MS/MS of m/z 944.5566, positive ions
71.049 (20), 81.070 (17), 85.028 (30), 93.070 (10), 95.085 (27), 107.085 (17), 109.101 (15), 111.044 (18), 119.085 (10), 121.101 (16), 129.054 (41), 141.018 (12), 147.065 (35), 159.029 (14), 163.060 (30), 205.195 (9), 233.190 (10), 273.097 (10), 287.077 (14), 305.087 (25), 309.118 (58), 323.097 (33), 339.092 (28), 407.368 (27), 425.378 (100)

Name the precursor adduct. [M+NH4]+
If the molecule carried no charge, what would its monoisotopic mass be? 926.5239
Elemental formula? C48H78O17
Main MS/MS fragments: 425.378 C30H49O+, 309.118 C12H21O9+, 129.054 C6H9O3+
RDBE: 10
What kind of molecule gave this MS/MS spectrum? Lipids and lipid-like molecules > Prenol lipids > Terpene glycosides
Biosynthetic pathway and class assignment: Terpenoids > Triterpenoids
Predicted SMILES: CC1OC(OC2C(OC3C(OC4CCC5(C)C(CCC6(C)C5CC=C5C7CC(C)(C)CC(O)C7(C)CCC56C)C4(C)C)OC(C(=O)O)C(O)C3O)OC(CO)C(O)C2O)C(O)C(O)C1O
Known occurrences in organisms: Pueraria montana, Abrus precatorius
Which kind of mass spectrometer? Orbitrap ID-X
CE: stepped or merged NCE 15/20/60
